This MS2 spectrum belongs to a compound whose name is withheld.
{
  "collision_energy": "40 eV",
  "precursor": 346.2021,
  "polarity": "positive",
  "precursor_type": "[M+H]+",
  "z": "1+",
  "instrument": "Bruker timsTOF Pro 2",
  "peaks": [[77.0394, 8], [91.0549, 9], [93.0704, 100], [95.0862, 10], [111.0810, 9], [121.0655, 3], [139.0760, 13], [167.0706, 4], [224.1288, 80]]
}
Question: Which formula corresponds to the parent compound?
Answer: C20H27NO4
Question: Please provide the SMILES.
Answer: O(CC(C)NC(=O)C12CCC(C(=O)O)(CC1)C2)c1c(C)cccc1C
Question: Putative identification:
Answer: 4-{[1-(2,6-dimethylphenoxy)propan-2-yl]carbamoyl}bicyclo[2.2.1]heptane-1-carboxylic acid
